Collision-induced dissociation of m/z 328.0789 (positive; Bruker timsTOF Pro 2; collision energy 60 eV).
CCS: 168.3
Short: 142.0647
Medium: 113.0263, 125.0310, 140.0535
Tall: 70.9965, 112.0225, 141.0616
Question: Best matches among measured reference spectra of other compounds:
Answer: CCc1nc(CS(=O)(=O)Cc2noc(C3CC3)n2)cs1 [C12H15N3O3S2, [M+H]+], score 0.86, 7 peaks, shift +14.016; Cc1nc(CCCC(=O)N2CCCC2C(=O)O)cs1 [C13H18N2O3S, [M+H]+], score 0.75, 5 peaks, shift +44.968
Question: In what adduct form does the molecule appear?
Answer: [M+H]+
Question: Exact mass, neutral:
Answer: 327.0711
Question: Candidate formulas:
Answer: C13H17N3O3S2 (+1.5 ppm), C10H18FN3O4S2 (-2.0 ppm), C9H13F3N5O3P (+2.5 ppm), C8H18ClN7OS2 (+4.1 ppm), C11H14FN7S2 (-6.1 ppm); 73 CHNOPSFCl formulas within 10 ppm
Question: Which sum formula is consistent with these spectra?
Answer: C13H17N3O3S2
Question: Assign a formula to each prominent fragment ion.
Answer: 141.0616 C7H11NS+, 140.0535 C7H10NS+, 125.0310 C6H7NS+, 112.0225 C5H6NS+
Question: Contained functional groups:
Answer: amide; thiazole
Question: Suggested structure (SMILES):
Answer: CCCc1nc(CS(=O)CC(=O)Nc2cc(C)on2)cs1
